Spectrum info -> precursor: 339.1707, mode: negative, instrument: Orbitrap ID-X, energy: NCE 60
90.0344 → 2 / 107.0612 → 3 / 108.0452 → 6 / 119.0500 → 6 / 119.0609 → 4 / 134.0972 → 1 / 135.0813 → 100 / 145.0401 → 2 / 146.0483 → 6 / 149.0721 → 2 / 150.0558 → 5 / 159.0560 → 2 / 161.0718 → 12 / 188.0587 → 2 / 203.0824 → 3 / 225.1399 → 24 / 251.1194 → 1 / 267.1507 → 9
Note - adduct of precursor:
[M-H]-
What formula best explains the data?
C20H24N2O3
Ion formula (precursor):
C20H23N2O3-
Q: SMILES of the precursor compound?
CC(=O)Nc1cccc(NC(=O)C(C)Oc2ccc(C(C)C)cc2)c1
Which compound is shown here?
N-[3-(acetylamino)phenyl]-2-(4-isopropylphenoxy)propanamide
